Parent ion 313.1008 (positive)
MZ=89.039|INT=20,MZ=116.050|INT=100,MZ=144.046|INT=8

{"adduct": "[M+H]+", "neutral_mass": "312.0932", "candidate_formulas": "C17H16N2O2S (+0.9 ppm), C13H19ClF2O4 (-1.5 ppm), C16H18ClFO3 (+2.2 ppm), C9H15ClF2N6O2 (+7.1 ppm), C13H16N2O7 (-7.1 ppm); 58 CHNOPSFCl formulas within 10 ppm", "formula": "C17H16N2O2S", "smiles": "COc1cc(SC)ccc1NC(=O)c1cccc2cc[nH]c12", "instrument": "Bruker timsTOF Pro 2", "collision_energy": "60 eV", "ccs": "175.4"}
